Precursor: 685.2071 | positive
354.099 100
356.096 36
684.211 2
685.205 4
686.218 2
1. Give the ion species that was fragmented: [2M+Na]+
2. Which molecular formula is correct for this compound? C17H18ClN3O2
3. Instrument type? Bruker timsTOF Pro 2
4. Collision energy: 20 eV
5. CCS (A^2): 275.6
